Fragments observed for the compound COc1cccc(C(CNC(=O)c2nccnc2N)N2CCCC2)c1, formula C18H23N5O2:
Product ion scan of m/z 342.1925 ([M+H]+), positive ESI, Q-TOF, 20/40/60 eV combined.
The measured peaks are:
(67.029,101)
(72.081,76) "C4H10N+"
(94.040,900) "C4H4N3+"
(121.065,40) "C8H9O+"
(122.035,241) "C5H4N3O+"
(133.065,44) "C9H9O+"
(150.092,61) "C9H12NO+"
(211.077,20)
(222.081,24)
(226.098,51) "C13H12N3O+"
(242.092,33) "C13H12N3O2+"
(253.109,202) "C14H13N4O+"
(254.104,71) "C13H12N5O+"
(271.120,999) "C14H15N4O2+"
(342.193,289) "C18H24N5O2+"
CCS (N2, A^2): 182.5
